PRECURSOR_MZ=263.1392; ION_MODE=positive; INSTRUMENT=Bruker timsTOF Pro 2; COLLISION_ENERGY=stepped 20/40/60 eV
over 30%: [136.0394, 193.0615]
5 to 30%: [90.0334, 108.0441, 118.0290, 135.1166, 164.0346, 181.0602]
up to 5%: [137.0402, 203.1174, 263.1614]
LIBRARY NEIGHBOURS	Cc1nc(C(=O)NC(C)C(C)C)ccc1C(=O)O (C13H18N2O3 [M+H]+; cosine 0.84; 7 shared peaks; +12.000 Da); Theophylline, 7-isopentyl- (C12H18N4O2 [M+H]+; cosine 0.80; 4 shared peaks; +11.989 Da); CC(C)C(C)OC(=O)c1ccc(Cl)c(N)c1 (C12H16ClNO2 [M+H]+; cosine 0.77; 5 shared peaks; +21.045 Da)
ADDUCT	[M+H-CH3OH]+
NEUTRAL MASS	294.1580
FORMULA	C15H22N2O4
SMILES	COC(CNC(=O)c1ccc(C(=O)O)c(C)n1)C(C)(C)C
